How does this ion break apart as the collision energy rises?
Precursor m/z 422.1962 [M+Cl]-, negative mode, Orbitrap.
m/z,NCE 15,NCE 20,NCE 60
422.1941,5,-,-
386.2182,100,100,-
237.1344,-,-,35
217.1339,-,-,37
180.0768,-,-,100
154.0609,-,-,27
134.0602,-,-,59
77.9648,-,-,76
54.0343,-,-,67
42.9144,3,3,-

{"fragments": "386.2182 C20H28N5O3-, 217.1339 C13H17N2O-, 54.0343 C3H4N-", "formula": "C20H29N5O3", "smiles": "COc1ccccc1N1CCN(CCCNc2cc(=O)n(C)c(=O)n2C)CC1", "name": "urapidil"}
